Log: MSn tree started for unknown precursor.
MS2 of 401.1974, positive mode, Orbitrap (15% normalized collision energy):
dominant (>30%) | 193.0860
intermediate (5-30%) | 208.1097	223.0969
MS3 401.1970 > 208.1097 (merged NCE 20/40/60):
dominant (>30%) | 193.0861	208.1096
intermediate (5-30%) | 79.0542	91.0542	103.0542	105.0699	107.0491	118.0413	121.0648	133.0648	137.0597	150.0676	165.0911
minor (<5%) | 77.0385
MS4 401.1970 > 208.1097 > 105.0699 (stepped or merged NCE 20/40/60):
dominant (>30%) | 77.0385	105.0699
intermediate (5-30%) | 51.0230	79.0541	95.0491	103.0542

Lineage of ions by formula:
C23H29O6+ -(C11H13O3)-> C12H16O3+ -(C4H7O3)-> C8H9+
Q: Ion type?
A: [M+H-H2O]+
Q: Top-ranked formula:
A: C23H30O7
Q: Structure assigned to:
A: 2-(4-Allyl-2,6-dimethoxyphenoxy)-1-(3,4,5-trimethoxyphenyl)-1-propanol
Q: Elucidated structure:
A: C=CCc1cc(OC)c(OC(C)C(O)c2cc(OC)c(OC)c(OC)c2)c(OC)c1
